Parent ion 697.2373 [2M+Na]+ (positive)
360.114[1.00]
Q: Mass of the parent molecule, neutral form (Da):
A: 337.1238
Q: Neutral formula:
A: C16H17F2N3O3
Q: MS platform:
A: Bruker timsTOF Pro 2
Q: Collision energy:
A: stepped 20/40/60 eV
Q: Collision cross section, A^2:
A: 260.8
